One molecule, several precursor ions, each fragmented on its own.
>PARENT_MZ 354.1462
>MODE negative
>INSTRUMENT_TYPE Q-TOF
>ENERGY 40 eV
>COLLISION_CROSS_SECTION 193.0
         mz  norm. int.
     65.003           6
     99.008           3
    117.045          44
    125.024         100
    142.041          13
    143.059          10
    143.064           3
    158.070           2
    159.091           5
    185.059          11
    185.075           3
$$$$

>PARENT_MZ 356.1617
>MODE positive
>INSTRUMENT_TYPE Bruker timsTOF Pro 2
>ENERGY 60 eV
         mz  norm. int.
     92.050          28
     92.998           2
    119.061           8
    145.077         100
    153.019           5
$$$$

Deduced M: 355.1535 from 354.1462 as [M-H]-; 355.1544 from 356.1617 as [M+H]+.
formula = C19H21N3O4
fragments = from the [M+H]+ precursor, 153.019 C7H5O4+; 145.077 C9H9N2+; 119.061 C7H7N2+; 92.050 C6H6N+
smiles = COC(=O)c1coc(C(=O)NC(C)c2nc3ccccc3n2C(C)C)c1
